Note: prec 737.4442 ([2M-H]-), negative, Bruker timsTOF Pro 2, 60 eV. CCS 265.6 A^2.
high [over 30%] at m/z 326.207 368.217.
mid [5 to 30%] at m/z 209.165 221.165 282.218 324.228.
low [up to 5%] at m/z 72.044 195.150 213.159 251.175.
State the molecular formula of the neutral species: C18H31N3O5. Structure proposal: CC(=O)N(CC(=O)O)CC1CN(CC(=O)NC2CCC(C)CC2)CCO1. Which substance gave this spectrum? 2-{N-[(4-{[(4-methylcyclohexyl)carbamoyl]methyl}morpholin-2-yl)methyl]acetamido}acetic acid.
